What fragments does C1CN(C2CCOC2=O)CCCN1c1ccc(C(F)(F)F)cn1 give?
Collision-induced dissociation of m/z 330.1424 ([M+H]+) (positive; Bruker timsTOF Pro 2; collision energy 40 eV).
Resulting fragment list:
# m/z	Relative intensity	ion
203.080	100	C9H10F3N2+
175.048	76	C7H6F3N2+
142.087	21	C7H12NO2+
189.064	14	C8H8F3N2+
114.056	10	C5H8NO2+
215.080	9	C10H10F3N2+
140.072	6	C7H10NO2+
201.064	4	C9H8F3N2+
229.095	4	C11H12F3N2+
191.080	3	C8H10F3N2+
146.022	3	C6H3F3N+
330.143	2	C15H19F3N3O2+
112.077	2	C6H10NO+
CCS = 166.9
